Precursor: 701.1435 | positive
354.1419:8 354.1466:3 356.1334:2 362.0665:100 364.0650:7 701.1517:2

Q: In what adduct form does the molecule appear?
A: [2M+Na]+
Q: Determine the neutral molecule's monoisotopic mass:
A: 339.0777
Q: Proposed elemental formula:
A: C15H17NO6S
Q: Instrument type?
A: Bruker timsTOF Pro 2
Q: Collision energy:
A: 20 eV
Q: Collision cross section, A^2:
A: 244.3
